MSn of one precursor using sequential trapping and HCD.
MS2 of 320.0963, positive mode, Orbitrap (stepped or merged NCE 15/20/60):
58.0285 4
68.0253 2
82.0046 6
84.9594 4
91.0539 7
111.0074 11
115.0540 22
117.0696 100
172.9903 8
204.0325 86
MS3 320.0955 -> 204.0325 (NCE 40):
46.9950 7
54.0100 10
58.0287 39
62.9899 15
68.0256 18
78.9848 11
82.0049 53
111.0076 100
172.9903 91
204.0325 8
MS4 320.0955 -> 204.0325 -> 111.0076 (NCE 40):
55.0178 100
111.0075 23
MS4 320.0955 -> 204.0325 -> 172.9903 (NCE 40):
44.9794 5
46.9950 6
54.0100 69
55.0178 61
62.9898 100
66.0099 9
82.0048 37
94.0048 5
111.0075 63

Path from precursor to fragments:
C16H18NO4S+ -(C9H8)-> C7H10NO4S+ -(CH5N)-> C6H5O4S+
Which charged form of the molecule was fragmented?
[M+H]+
Neutral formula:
C16H17NO4S
Which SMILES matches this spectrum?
CN(C(=O)c1ccc(S(C)(=O)=O)o1)C1CCc2ccccc21
